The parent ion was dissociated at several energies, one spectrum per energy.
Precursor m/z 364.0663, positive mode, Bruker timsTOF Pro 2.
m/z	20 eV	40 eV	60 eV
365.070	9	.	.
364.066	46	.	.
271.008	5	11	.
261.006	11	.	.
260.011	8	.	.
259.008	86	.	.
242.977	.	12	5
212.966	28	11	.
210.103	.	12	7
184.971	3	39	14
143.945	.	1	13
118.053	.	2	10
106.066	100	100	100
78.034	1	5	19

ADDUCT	[M+H]+
FORMULA	C16H18BrN3O2
SMILES	CCOC(=O)c1nc(N(C)CCc2ccccn2)ccc1Br
